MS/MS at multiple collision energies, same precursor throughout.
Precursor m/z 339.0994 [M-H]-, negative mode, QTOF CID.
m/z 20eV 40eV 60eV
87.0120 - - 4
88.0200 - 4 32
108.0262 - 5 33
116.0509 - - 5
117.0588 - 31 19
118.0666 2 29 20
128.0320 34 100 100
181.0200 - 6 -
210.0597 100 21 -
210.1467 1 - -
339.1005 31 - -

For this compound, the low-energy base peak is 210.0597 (C10H12NO2S-) and the high-energy base peak is 128.0320 (C6H4F2N-).
1. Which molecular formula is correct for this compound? C16H18F2N2O2S
2. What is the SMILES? CCS(=O)(=O)Nc1ccc(C(C)Nc2cc(F)cc(F)c2)cc1
